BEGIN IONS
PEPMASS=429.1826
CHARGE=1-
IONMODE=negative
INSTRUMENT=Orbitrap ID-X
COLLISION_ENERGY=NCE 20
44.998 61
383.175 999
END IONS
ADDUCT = [M+HCOO]-
FORMULA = C25H24N2O2
RDBE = 15
GROUPS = amide, benzene ring
SMILES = c1(-c2ccc(C(=O)NCC(=O)NC3CCCc4ccccc43)cc2)ccccc1
